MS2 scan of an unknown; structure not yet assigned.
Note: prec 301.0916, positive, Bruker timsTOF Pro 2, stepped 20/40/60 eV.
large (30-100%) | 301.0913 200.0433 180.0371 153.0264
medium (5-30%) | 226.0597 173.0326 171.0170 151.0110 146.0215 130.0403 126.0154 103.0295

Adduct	[M+H]+
Formula	C12H11F3N4O2
Groups	amide, aniline nitrogen, nitrile, pyridine, trifluoromethyl
Smiles	N#Cc1ccc(C(F)(F)F)nc1N1CC(OCC(N)=O)C1
